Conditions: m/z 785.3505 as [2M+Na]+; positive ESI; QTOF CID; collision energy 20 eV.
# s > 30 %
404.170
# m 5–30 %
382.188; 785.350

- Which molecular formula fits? C20H23N5O3
